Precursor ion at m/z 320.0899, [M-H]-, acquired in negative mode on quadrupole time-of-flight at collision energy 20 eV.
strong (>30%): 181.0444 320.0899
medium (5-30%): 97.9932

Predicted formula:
C15H19N3OS2
Molecular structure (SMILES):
C1CN(C(=O)C(Sc2ncc[nH]2)C(C)C)Cc2ccsc21
